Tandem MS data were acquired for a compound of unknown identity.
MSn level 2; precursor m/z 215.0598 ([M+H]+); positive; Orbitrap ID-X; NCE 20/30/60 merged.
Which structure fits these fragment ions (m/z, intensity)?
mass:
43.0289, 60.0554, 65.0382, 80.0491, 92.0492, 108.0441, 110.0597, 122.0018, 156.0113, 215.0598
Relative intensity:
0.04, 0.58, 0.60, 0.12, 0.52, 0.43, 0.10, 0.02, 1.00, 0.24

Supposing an [M+H]+ ion, M works out to 215.0598 - 1.0073 = 214.0525 Da.
Got 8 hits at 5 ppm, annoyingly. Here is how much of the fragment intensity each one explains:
C7H10N4O2S +0.4 ppm, 100%
C5H4F2N8 -0.8 ppm, 67%
C15H6N2 -2.7 ppm, 37%
m/z 60.0554 is explained by C7H10N4O2S as CH6N3+; no subformula of C5H4F2N8 matches it.
Since C7H10N4O2S explains more fragment intensity than any rival, it was chosen (+0.4 ppm, RDBE 5).
Fragment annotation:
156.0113 C6H6NO2S+, loss of CH5N3
92.0492 C6H6N+, loss of CH5N3O2S
60.0554 CH6N3+, loss of C6H5NO2S
43.0289 CH3N2+, loss of C6H8N2O2S
Into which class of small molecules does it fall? Benzenesulfonamides
Identification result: sulfaguanidine (C7H10N4O2S) with SMILES NC(N)=NS(=O)(=O)c1ccc(N)cc1.
